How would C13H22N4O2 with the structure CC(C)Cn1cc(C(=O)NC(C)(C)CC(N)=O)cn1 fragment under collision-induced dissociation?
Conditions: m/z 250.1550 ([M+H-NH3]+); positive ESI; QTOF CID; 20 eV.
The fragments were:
83.049/0.576 C5H7O+;95.024/0.025 C4H3N2O+;151.087/1.000 C8H11N2O+;168.114/0.440 C8H14N3O+;208.146/0.108 C11H18N3O+;250.157/0.136 C13H20N3O2+
CCS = 162.6
